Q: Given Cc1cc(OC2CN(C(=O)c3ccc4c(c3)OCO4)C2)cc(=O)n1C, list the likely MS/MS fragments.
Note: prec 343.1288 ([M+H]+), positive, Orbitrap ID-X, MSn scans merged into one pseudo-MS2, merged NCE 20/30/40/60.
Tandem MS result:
65.038;75 121.028;29 139.039;3 146.096;4 148.039;3 149.023;100 152.070;7 174.055;3 178.086;8 204.066;9 288.087;5 343.128;20
